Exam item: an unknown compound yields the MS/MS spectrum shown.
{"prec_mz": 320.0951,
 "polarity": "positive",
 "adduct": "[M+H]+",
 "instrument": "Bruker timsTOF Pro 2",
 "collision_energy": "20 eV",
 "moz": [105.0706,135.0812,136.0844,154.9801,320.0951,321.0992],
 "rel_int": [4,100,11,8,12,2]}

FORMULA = C16H17NO4S
SMILES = COc1ccccc1CCN(C)C(=O)c1ccc(C(=O)O)s1
